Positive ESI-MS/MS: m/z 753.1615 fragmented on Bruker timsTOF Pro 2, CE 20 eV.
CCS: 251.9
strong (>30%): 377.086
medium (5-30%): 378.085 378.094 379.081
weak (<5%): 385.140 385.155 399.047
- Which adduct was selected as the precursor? [2M+H]+
- Empirical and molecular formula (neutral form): C14H20N2O6S2
- Determine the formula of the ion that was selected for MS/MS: C28H41N4O12S4+
